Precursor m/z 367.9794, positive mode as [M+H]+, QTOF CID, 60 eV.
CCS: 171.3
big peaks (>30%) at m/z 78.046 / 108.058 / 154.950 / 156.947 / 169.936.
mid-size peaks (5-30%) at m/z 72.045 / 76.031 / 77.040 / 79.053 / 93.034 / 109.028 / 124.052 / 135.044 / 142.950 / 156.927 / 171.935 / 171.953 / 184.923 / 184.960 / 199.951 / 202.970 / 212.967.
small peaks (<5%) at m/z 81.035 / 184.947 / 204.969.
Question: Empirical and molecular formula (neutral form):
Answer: C11H14BrNO6S
Question: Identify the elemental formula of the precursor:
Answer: C11H15BrNO6S+
Question: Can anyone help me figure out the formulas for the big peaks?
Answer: 169.936 C6H3BrO+; 154.950 C6H4Br+; 108.058 C7H8O+
Question: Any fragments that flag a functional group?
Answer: 77.040 = phenyl
Question: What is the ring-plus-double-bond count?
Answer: 5
Question: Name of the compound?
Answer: 3-(4-bromo-2,5-dimethoxybenzenesulfonamido)propanoic acid
Question: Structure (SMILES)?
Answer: COc1cc(S(=O)(=O)NCCC(=O)O)c(OC)cc1Br
